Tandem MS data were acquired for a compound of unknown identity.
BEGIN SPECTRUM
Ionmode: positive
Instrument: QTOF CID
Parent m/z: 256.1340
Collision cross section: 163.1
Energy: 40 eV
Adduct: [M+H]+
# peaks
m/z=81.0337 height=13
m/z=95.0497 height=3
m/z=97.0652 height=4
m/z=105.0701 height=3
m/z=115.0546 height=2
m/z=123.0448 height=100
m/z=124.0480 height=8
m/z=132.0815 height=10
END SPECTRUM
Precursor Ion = C16H18NO2+
Formula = C16H17NO2
Groups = amide, benzene ring, furan
Smiles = Cc1cc(C(=O)Nc2ccc3c(c2)CCC3)c(C)o1
